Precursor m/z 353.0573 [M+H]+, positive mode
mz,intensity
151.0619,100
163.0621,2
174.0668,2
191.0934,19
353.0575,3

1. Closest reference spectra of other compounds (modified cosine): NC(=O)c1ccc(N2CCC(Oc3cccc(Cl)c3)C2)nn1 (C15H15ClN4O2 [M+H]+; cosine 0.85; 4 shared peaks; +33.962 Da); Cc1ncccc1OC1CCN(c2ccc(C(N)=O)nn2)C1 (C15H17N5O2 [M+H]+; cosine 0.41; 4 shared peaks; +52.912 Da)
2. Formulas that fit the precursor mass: C15H14Cl2N4O2 (+1.8 ppm), C9H16F3N2O5PS (+8.7 ppm), C15H19ClF2OS2 (-9.6 ppm); 149 CHNOPSFCl formulas within 10 ppm
3. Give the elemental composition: C15H14Cl2N4O2
4. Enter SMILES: NC(=O)c1ccc(N2CCC(Oc3ccc(Cl)c(Cl)c3)C2)nn1
5. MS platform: Bruker timsTOF Pro 2
6. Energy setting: 40 eV
7. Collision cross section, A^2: 186.0
